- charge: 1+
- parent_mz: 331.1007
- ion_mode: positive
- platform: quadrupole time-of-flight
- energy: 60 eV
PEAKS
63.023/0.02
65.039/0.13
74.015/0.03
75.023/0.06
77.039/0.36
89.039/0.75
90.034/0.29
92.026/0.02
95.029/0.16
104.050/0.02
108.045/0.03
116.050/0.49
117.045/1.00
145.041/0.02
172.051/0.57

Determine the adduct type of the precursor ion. [M+H]+. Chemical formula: C16H12F2N4O2. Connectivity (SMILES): O=C(Nc1ccc(OC(F)F)cc1)c1cnn(-c2ccccc2)n1.
